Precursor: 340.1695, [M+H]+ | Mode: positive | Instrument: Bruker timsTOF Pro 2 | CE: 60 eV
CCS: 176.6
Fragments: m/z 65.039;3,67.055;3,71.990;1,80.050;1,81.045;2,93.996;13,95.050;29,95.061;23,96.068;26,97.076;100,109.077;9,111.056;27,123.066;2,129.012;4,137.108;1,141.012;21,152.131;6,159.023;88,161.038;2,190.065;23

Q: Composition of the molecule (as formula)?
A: C16H25N3O3S
Q: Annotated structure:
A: S(=O)(=O)(c1c(C)nn(CC(C)C)c1C)N(C)C(C)c1ccco1
Q: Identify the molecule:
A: N-[1-(furan-2-yl)ethyl]-N,3,5-trimethyl-1-(2-methylpropyl)-1H-pyrazole-4-sulfonamide
